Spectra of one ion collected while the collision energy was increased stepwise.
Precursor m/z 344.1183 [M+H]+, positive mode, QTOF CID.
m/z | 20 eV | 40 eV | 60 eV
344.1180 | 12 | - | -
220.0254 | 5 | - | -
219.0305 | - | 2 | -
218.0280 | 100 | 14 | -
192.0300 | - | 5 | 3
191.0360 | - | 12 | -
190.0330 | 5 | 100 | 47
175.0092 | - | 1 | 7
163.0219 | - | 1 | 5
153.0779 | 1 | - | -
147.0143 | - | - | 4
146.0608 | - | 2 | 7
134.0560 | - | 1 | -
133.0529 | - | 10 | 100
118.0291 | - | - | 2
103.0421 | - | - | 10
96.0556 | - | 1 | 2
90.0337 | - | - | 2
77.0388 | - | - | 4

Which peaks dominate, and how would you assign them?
218.0280 C11H8NO2S+; 190.0330 C10H8NOS+
Elemental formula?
C16H17N5O2S
Putative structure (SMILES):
COc1ccc(-c2ncc(C(=O)N(C)Cc3ncnn3C)s2)cc1
